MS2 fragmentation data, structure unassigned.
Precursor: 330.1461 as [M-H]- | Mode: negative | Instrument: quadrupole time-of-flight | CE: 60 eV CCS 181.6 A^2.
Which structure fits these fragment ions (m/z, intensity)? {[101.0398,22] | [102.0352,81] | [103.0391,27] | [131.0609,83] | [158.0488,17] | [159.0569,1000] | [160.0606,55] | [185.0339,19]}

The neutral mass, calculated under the [M-H]- assumption, is 330.1461 + 1.0073 = 331.1534 Da.
Taking C17H21N3O4 from the 44 candidates at 10 ppm (+0.5 ppm error, RDBE 9).
Which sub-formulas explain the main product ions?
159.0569 C9H7N2O-, loss of C8H13NO3
131.0609 C8H7N2-, loss of C9H13NO4
102.0352 C7H4N-, loss of C10H16N2O4
Substructure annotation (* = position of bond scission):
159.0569 *Cc1n[nH]c(=O)c2ccccc12
So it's COC(=O)C(CC(C)C)NC(=O)Cc1n[nH]c(=O)c2ccccc12, which fits C17H21N3O4.
